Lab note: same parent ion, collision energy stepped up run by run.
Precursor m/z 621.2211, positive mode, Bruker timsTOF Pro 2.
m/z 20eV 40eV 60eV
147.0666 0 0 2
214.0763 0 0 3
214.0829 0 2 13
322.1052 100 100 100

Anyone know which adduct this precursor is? [2M+Na]+. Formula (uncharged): C17H17NO4. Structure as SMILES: O=C(C1COc2ccccc2O1)N(Cc1ccco1)C1CC1. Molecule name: N-cyclopropyl-N-[(furan-2-yl)methyl]-2,3-dihydro-1,4-benzodioxine-2-carboxamide.
